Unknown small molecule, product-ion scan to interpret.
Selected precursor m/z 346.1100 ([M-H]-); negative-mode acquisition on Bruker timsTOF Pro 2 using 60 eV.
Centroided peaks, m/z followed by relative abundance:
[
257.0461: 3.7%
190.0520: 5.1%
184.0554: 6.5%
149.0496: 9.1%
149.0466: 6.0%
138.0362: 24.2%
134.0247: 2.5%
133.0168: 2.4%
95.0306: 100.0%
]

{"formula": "C18H18FNO5", "smiles": "COc1ccc(C(CC(=O)O)NC(=O)c2cccc(F)c2)cc1OC"}
